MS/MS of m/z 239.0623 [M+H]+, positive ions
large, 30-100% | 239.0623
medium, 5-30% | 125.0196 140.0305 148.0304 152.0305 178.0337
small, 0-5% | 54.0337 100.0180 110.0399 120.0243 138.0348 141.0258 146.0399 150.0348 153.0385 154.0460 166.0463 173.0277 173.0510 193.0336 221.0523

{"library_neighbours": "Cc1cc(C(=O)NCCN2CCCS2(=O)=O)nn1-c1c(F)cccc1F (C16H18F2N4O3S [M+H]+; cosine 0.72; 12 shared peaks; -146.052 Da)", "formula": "C11H8F2N2O2", "precursor_ion": "C11H9F2N2O2+", "groups": "carboxylic acid; benzene ring; pyrazole; aryl fluoride", "smiles": "Cc1cc(C(=O)O)nn1-c1c(F)cccc1F", "name": "1-(2,6-difluorophenyl)-5-methyl-1H-pyrazole-3-carboxylic acid", "instrument": "Orbitrap ID-X", "collision_energy": "stepped or merged NCE 20/60"}
